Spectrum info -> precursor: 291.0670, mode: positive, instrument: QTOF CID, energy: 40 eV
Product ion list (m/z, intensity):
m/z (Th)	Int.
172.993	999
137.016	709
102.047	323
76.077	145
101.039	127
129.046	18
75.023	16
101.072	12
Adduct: [M+H]+
Formula: C12H16Cl2N2O2
Smiles: CC(O)CNC(=O)NC(C)c1cc(Cl)ccc1Cl
